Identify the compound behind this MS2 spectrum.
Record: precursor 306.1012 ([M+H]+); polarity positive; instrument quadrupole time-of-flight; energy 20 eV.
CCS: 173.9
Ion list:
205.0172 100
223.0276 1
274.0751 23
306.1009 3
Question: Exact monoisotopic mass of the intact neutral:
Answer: 305.0931
Question: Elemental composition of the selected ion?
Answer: C15H17ClN3O2+
Question: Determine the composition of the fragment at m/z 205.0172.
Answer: C10H6ClN2O+
Question: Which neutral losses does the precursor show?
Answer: CH4O (methanol) to 274.0751
Question: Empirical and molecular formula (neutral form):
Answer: C15H16ClN3O2
Question: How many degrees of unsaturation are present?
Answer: 9
Question: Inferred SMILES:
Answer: N(C(=O)c1ccn(-c2ccc(Cl)cc2)n1)C1(COC)CC1
